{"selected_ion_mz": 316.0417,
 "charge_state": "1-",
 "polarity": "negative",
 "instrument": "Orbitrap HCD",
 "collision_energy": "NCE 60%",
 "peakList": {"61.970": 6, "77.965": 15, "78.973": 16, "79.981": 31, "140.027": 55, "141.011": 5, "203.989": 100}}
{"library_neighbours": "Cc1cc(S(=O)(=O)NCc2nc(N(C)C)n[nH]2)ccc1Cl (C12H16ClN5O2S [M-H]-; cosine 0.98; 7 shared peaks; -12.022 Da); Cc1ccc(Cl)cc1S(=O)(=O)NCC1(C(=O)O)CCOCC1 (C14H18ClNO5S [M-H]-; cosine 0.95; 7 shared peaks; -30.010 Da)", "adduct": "[M-H]-", "candidate_formulas": "C13H16ClNO4S (+0.4 ppm), C11H10ClF2N5O2 (-0.4 ppm), C10H18F2NO2PS2 (+1.6 ppm), C8H17Cl2N5O2S (+3.1 ppm), C16H9F2NO4 (-3.1 ppm); 38 CHNOPSFCl formulas within 5 ppm", "formula": "C13H16ClNO4S", "smiles": "Cc1cc(Cl)ccc1S(=O)(=O)NCC1(C(=O)O)CCC1"}
